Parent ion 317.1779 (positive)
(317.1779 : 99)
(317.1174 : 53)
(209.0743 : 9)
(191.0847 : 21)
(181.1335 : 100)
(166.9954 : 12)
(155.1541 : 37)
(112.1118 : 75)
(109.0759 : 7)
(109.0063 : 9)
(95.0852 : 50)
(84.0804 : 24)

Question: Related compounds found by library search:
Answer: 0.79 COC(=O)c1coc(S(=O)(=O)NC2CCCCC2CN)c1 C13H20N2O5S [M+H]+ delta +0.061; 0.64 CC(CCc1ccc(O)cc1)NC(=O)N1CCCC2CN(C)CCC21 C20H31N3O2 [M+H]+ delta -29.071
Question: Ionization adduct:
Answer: [M+H]+
Question: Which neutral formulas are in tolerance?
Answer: C9H23ClF2N8 (+1.3 ppm), C14H22F2N4O2 (-1.5 ppm), C17H21FN4O (+2.2 ppm), C13H26F2O6 (+2.8 ppm), C17H29FS2 (+3.6 ppm); 11 CHNOPSFCl formulas within 5 ppm
Question: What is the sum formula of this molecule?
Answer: C17H21FN4O
Question: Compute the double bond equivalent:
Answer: 9
Question: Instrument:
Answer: Orbitrap ID-X
Question: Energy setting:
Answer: NCE 20%
